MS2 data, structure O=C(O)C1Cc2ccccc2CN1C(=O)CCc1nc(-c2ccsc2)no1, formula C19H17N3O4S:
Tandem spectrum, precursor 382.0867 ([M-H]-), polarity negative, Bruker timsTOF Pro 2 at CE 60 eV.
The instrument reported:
[98.024, 38] C4H4NO2-
[103.054, 26] C8H7-
[105.070, 29] C8H9-
[116.051, 22] C8H6N-
[130.066, 28] C9H8N-
[164.005, 44] C7H4N2OS-
[176.072, 100] C10H10NO2-
[177.013, 18] C8H5N2OS-
Ion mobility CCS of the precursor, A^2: 208.7
